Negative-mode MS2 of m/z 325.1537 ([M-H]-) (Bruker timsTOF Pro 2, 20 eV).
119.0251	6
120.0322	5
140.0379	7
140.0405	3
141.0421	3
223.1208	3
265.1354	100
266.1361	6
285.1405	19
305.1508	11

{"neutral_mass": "326.1606", "candidate_formulas": "C17H21F3N2O (+1.2 ppm), C12H19FN8O2 (-1.6 ppm), C13H23N6O2P (-3.2 ppm), C14H23ClN6O (-3.7 ppm), C19H22N2O3 (-6.3 ppm); 39 CHNOPSFCl formulas within 10 ppm", "formula": "C17H21F3N2O", "fragments": "285.1405 C17H18FN2O-, 265.1354 C17H17N2O-, 140.0405 C6H5FN2O-", "groups": "amide, secondary amine, benzene ring, pyrrolidine, trifluoromethyl", "name": "(3S,4S)-N-{[1-(2-methylphenyl)cyclopropyl]methyl}-4-(trifluoromethyl)pyrrolidine-3-carboxamide", "smiles": "C(F)(F)(F)C1CNCC1C(=O)NCC1(c2ccccc2C)CC1"}
